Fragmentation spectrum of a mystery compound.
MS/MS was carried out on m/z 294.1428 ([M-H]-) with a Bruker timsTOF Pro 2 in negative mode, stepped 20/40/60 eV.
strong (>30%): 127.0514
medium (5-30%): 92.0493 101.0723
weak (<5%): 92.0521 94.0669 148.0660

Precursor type [M-H]-; M(neutral) = 294.1428 + 1.0073 = 295.1501 Da.
10 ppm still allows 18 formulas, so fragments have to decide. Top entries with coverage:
C10H17N9O2 -1.5 ppm, 100%
C12H20F3N3O2 -2.3 ppm, 100%
C11H26N3O2PS +5.9 ppm, 100%
C8H22N7O3P -7.1 ppm, 100%
In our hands C12H20F3N3O2 and C10H17N9O2 covered the product ions equally; we went with C12H20F3N3O2 (-2.3 ppm, RDBE 3).
Diagnostic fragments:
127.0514 C5H7N2O2-, loss of C7H12F3N
101.0723 C4H9N2O-, loss of C8H10F3NO
Parts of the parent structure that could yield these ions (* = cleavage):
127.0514 *C(=O)NCCNC(C)=O
101.0723 *NCCNC(C)=O
So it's CC(=O)NCCNC(=O)NC(C1CCCC1)C(F)(F)F, which fits C12H20F3N3O2.
